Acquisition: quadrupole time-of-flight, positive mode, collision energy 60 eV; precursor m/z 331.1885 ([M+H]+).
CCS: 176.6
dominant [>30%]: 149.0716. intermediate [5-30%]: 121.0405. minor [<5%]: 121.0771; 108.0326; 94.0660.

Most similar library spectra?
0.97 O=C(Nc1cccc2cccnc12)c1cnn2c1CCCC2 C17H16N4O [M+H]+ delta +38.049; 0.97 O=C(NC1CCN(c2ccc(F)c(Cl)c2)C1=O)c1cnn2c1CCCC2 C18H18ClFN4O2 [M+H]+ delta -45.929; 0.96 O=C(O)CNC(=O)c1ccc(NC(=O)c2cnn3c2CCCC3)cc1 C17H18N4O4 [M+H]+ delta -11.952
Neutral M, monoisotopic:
330.1804
Suggest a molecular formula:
C16H22N6O2
Give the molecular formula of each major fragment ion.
149.0716 C8H9N2O+, 121.0405 C6H5N2O+, 94.0660 C6H8N+
Groups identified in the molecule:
amide; alcohol; piperidine; pyrazole
Molecular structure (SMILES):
O=C(c1cnn2c1CCCC2)N1CCCC(O)(Cn2ccnn2)C1
Which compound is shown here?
1-{4H,5H,6H,7H-pyrazolo[1,5-a]pyridine-3-carbonyl}-3-[(1H-1,2,3-triazol-1-yl)methyl]piperidin-3-ol
